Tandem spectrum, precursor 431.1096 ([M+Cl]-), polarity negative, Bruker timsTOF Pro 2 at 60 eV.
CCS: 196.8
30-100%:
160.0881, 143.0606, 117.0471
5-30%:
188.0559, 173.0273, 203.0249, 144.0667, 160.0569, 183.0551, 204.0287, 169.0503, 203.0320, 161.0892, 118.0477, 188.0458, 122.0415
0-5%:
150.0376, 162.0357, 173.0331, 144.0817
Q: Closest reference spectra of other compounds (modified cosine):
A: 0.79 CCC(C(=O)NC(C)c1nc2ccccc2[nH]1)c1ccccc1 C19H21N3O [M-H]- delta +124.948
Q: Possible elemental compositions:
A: C21H18F2N4O2 (+1.1 ppm), C19H20N6O2S (+8.5 ppm), C12H22ClFN8O4 (-8.7 ppm); 149 CHNOPSFCl formulas within 10 ppm
Q: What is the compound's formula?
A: C21H18F2N4O2
Q: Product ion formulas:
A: 160.0881 C9H10N3-, 160.0569 C10H7FN-, 143.0606 C9H7N2-
Q: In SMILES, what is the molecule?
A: CC(NC(=O)CCc1ncc(-c2c(F)cccc2F)o1)c1nc2ccccc2[nH]1
